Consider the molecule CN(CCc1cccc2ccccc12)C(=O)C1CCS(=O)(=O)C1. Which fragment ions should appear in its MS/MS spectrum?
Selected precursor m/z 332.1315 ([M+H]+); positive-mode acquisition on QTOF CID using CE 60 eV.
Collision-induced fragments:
dominant: 115.0548	127.0547 [C10H7+]	128.0623 [C10H8+]	129.0701 [C10H9+]	153.0704 [C12H9+]	154.0776 [C12H10+]	155.0859 [C12H11+]
intermediate: 77.0390 [C6H5+]	152.0625 [C12H8+]
minor: 85.0111 [C4H5S+]	129.0013 [C5H5O2S+]
Collision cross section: 170.0
